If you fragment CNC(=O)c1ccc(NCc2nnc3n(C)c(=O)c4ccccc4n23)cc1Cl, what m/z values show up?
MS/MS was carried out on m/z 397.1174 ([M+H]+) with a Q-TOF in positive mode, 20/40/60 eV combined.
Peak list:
strong (>30%): 213.078
medium (5-30%): 116.050 144.045 185.071 197.048 201.078 366.075
weak (<5%): 130.029 130.066 154.006 155.061 158.060
Collision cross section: 191.8
